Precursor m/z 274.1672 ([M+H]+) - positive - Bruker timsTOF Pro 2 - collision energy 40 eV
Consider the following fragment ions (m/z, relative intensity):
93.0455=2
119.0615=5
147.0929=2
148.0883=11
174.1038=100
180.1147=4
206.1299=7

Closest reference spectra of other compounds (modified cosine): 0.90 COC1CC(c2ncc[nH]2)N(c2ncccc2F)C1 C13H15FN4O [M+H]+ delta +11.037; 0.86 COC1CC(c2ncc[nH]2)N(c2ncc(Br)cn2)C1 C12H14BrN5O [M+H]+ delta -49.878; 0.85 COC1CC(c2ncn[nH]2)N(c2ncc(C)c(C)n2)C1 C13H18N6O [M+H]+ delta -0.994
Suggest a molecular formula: C14H19N5O
Parent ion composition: C14H20N5O+
Which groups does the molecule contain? methoxy; pyrrolidine; imidazole; pyrimidine
Annotated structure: C1C(OC)CC(c2ncc[nH]2)N1c1nc(C)cc(C)n1
